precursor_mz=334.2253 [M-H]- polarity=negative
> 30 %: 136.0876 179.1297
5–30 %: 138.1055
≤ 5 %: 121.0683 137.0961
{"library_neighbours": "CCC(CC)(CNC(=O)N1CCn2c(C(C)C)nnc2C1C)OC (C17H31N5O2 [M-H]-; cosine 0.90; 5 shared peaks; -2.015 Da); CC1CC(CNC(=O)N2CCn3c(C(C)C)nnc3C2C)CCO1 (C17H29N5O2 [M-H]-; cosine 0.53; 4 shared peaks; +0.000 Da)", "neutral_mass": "335.2321", "candidate_formulas": "C17H29N5O2 (+1.3 ppm), C14H30FN5O3 (-2.1 ppm), C15H34N3O3P (-3.6 ppm), C12H30ClN9 (+3.9 ppm), C17H34FNO2S (+9.4 ppm); 11 CHNOPSFCl formulas within 10 ppm", "formula": "C17H29N5O2", "precursor_ion": "C17H28N5O2-", "fragments": "179.1297 C9H15N4-; 138.1055 C7H12N3-; 136.0876 C7H10N3-", "rdbe": "6", "smiles": "CC(C)c1nnc2n1CCN(C(=O)NCC1CC(C)(C)CO1)C2C", "instrument": "Bruker timsTOF Pro 2", "collision_energy": "40 eV", "ccs": "184.8"}
